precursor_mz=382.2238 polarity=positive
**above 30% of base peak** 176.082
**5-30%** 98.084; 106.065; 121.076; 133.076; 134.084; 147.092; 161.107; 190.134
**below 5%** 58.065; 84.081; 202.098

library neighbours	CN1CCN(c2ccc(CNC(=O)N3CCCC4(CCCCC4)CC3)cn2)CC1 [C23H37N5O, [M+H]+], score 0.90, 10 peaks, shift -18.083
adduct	[M+H]+
candidate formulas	C21H27N5O2 (+0.1 ppm), C12H29FN9O2P (-0.2 ppm), C13H29ClFN9O (-0.6 ppm), C20H31NO6 (+3.6 ppm), C18H33F2NO3S (+4.2 ppm); 18 CHNOPSFCl formulas within 5 ppm
formula	C21H27N5O2
fragments	190.134 C11H16N3+; 176.082 C9H10N3O+; 134.084 C8H10N2+; 133.076 C8H9N2+; 121.076 C7H9N2+
rdbe	11
smiles	CN1CCN(c2ccc(CNC(=O)NC3c4ccccc4CC3O)cn2)CC1
instrument	Orbitrap ID-X
collision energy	NCE 60
